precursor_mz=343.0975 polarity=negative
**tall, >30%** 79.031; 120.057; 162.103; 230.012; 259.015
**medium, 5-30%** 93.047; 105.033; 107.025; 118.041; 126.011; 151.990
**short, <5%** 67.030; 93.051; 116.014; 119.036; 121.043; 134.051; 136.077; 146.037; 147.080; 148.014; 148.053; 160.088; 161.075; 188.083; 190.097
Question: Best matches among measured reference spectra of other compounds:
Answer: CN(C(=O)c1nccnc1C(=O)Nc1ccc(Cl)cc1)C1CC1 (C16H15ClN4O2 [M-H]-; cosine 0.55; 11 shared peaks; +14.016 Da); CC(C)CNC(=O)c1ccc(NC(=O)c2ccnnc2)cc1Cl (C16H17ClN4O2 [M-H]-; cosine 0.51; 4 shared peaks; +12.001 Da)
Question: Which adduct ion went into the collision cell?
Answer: [M-H]-
Question: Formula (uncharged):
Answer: C17H17ClN4O2
Question: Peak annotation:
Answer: 259.015 C12H6ClN3O2-, 230.012 C11H5ClN3O-, 162.103 C9H12N3-, 120.057 C6H6N3-, 79.031 C4H3N2-
Question: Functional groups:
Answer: amide, benzene ring, pyrrolidine, aryl chloride
Question: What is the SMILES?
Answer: O=C(Nc1ccc(Cl)cc1)c1nccnc1C(=O)N1CCC(C)C1
Question: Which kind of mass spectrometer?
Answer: Bruker timsTOF Pro 2
Question: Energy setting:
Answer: 40 eV
Question: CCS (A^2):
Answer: 180.2
